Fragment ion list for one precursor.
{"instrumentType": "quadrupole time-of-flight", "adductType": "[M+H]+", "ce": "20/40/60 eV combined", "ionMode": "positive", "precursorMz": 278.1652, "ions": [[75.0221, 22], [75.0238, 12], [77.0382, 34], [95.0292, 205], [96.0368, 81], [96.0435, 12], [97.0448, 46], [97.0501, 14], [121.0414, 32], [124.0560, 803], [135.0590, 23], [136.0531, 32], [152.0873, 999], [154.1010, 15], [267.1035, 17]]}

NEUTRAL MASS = 277.1590
PRECURSOR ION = C15H21FN3O+
FRAGMENTS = 152.0873 C9H11FN+; 124.0560 C7H7FN+; 97.0448 C6H6F+; 96.0368 C6H5F+; 95.0292 C6H4F+
DIAGNOSTIC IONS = 77.0382 = phenyl
FORMULA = C15H20FN3O
RDBE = 7
SMILES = CCN(Cc1nc(C(C)(C)C)no1)c1cccc(F)c1
